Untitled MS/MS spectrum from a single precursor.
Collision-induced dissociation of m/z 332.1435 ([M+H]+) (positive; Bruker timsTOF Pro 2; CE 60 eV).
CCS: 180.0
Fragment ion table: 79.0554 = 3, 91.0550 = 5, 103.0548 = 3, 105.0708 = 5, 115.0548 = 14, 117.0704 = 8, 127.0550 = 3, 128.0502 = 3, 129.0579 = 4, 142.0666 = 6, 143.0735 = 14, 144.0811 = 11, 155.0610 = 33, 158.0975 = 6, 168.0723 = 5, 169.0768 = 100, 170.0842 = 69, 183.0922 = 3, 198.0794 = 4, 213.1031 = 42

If [M+H]+ is correct, the neutral compound is 332.1435 - 1.0073 = 331.1362 Da.
Formula: C17H21N3O2S, +2.3 ppm, RDBE 9 (one of 55 candidates at 10 ppm).
Main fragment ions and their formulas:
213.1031 C13H13N2O+, loss of C4H9NOS
170.0842 C11H10N2+, loss of C6H12NO2S
169.0768 C11H9N2+, loss of C6H13NO2S
105.0708 C8H9+, loss of C9H13N3O2S
91.0550 C7H7+, loss of C10H15N3O2S
In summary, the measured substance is Cc1cc(C)cc(-n2nc(C(=O)N3CCS(=O)CC3)cc2C)c1, of composition C17H21N3O2S.
